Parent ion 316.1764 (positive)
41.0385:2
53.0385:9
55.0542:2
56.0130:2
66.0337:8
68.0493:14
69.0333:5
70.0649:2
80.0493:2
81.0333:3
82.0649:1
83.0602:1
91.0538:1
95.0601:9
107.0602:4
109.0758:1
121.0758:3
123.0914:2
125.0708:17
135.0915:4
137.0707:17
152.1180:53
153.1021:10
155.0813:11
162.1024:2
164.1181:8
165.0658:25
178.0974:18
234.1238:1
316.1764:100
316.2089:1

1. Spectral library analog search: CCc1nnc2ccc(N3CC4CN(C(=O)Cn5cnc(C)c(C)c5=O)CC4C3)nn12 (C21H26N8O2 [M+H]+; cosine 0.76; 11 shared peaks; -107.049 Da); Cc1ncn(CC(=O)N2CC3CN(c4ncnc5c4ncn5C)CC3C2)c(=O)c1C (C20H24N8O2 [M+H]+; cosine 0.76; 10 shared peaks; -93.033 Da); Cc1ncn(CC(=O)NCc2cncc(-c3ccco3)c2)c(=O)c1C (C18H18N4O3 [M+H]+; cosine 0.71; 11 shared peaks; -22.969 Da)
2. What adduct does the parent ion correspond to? [M+H]+
3. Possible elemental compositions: C13H25ClF3N3 (+0.7 ppm), C16H21N5O2 (-1.3 ppm), C11H21F4N5O (+2.9 ppm), C11H24F3N5S (-4.2 ppm); 12 CHNOPSFCl formulas within 5 ppm
4. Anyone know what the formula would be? C16H21N5O2
5. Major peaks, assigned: 178.0974 C9H12N3O+, 165.0658 C8H9N2O2+, 152.1180 C8H14N3+, 137.0707 C7H9N2O+, 125.0708 C6H9N2O+, 95.0601 C5H7N2+, 68.0493 C4H6N+, 53.0385 C4H5+
6. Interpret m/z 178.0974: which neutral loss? C7H10N2O
7. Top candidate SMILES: Cc1cnn(CC2CN(C(=O)Cn3cnc(C)c(C)c3=O)C2)c1
8. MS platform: Orbitrap ID-X, MSn scans merged into one pseudo-MS2
9. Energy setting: merged NCE 20/40/45/60
